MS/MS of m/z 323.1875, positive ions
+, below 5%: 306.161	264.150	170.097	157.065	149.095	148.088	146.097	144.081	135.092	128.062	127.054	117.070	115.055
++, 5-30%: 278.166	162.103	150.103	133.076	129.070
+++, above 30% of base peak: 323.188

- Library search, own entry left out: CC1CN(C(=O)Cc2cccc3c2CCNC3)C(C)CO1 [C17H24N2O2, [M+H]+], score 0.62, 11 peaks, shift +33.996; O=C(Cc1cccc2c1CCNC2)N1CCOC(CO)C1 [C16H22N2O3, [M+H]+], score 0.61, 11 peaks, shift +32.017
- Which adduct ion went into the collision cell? [M+H]+
- Formula: C19H22N4O
- Annotate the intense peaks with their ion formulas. 278.166 C18H20N3+; 162.103 C9H12N3+; 129.070 C10H9+
- Detected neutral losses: CH3NO (formamide (or NH3 + CO)) to 278.166
- Structure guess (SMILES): Cc1cc(N2CCc3c(CC(N)=O)cccc3C2)nc(C2CC2)n1
- Exam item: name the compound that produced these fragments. 2-[2-(2-cyclopropyl-6-methylpyrimidin-4-yl)-1,2,3,4-tetrahydroisoquinolin-5-yl]acetamide
- Instrument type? Bruker timsTOF Pro 2
- Collision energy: 20/40/60 eV combined
- CCS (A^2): 183.2
